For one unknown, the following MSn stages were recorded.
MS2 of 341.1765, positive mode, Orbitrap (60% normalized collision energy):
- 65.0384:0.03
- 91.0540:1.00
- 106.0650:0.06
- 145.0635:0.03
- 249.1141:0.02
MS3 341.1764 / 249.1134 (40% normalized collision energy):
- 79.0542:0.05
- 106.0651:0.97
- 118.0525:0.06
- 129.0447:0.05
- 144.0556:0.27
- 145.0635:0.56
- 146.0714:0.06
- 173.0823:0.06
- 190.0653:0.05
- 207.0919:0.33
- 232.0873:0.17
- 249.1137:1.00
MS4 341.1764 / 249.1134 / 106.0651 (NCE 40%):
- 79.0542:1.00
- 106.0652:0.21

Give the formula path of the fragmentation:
C22H21N4+, minus C7H8 gives C15H13N4+, minus C8H5N3 gives C7H8N+
1. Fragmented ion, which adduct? [M+H]+
2. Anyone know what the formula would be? C22H20N4
3. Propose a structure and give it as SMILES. c1ccc(CNc2nc(NCc3ccccc3)c3ccccc3n2)cc1
4. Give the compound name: DBeQ
